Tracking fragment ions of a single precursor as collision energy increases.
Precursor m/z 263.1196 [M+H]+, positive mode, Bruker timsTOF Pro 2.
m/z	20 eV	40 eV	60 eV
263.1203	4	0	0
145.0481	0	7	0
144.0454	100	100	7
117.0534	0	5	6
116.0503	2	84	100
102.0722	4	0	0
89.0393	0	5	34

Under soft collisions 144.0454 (C6H7FNO2+) leads; under hard collisions 116.0503 (C5H7FNO+) leads.
Q: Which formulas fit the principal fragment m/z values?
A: 144.0454 C6H7FNO2+, 116.0503 C5H7FNO+, 89.0393 C4H6FO+
Q: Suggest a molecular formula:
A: C14H15FN2O2
Q: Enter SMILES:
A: O=C(c1ccc2cc[nH]c2c1)N1CC(F)CC1CO
Q: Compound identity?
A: [(2S,4S)-4-fluoro-1-(1H-indole-6-carbonyl)pyrrolidin-2-yl]methanol
